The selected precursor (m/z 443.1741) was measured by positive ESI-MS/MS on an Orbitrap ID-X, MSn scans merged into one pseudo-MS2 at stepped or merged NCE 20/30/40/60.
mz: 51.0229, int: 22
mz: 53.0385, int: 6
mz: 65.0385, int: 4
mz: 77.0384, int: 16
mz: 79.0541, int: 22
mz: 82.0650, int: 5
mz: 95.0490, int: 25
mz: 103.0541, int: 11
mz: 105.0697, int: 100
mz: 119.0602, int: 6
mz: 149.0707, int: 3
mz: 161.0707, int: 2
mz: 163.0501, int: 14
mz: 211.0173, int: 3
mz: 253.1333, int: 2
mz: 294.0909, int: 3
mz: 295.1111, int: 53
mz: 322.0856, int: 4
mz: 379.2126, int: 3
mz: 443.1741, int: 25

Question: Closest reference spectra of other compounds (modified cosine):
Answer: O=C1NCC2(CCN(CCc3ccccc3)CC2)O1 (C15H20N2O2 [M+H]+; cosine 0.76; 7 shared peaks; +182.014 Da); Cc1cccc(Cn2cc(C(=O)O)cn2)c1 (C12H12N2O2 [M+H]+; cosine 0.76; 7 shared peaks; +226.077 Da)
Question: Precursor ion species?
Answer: [M+H]+
Question: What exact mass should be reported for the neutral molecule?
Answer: 442.1675
Question: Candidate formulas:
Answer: C20H28F2N4OS2 (-1.0 ppm), C22H26N4O4S (-1.5 ppm), C15H28F5N2O5P (+2.8 ppm), C30H22N2O2 (-3.0 ppm), C13H25F2N8O5P (+3.3 ppm); 109 CHNOPSFCl formulas within 5 ppm
Question: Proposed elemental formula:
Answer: C22H26N4O4S
Question: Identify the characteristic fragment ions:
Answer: 77.0384 = phenyl
Question: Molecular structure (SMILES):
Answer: Cc1cccc(CNC(=O)C2CCN(S(=O)(=O)c3ccc(-c4cc(C)[nH]n4)o3)CC2)c1
Question: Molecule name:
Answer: 1-{[5-(3-METHYL-1H-PYRAZOL-5-YL)FURAN-2-YL]SULFONYL}-N-[(3-METHYLPHENYL)METHYL]PIPERIDINE-4-CARBOXAMIDE
